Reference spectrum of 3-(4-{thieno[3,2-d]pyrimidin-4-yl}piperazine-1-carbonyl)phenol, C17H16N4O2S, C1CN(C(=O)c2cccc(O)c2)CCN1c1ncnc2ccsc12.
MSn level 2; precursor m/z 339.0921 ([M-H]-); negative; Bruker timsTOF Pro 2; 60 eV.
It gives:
Abundant (> 30 %) at m/z 93.035 [C6H5O-],135.044 [C8H7O2-],150.012 [C6H4N3S-].
Less abundant (5–30 %) at m/z 92.028,118.030 [C7H4NO-],146.026 [C8H4NO2-],147.033,149.018 [C7H5N2S-],162.055 [C9H8NO2-].
Low abundance (≤ 5 %) at m/z 106.045,107.049 [C7H7O-],121.029 [C7H5O2-],149.023,150.017,176.028 [C8H6N3S-],201.014.
CCS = 188.3
